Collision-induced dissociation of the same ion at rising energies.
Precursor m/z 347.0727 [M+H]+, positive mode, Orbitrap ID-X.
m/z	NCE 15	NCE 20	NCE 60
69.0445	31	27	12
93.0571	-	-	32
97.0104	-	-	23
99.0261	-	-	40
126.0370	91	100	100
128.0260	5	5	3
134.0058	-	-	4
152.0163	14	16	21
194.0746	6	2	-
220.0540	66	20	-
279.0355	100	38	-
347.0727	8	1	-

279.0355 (C13H12ClN2OS+) is most intense at low collision energy but is overtaken by 126.0370 (C6H8NS+) at high collision energy.
Elemental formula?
C16H15ClN4OS
Enter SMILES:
Clc1ccccc1NC(=O)NCC(c1ccsc1)n1cccn1
